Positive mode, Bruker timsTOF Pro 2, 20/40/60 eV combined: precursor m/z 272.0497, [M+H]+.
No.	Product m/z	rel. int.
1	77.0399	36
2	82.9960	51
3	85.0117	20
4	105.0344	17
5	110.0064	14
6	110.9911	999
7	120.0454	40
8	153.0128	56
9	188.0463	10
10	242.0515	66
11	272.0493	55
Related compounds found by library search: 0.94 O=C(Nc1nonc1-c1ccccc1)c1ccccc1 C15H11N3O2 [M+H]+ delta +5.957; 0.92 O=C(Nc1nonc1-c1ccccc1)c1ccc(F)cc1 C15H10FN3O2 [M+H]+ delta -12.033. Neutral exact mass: 271.0415. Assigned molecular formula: C13H9N3O2S. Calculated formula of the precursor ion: C13H10N3O2S+. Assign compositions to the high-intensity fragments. 110.9911 C5H3OS+, 82.9960 C4H3S+, 77.0399 C6H5+. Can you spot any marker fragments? 77.0399 = phenyl. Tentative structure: O=C(Nc1nonc1-c1ccccc1)c1cccs1. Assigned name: N-(4-phenyl-1,2,5-oxadiazol-3-yl)thiophene-2-carboxamide.
